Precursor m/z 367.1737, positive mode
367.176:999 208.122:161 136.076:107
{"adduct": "[M+Na]+", "formula": "C18H24N4O3", "groups": "amide, methoxy, pyrrolidine", "smiles": "CCCn1cccc1C(=O)N1CCC2CCC21c1nnc(COC)o1", "instrument": "Orbitrap ID-X", "collision_energy": "20% (normalized)"}
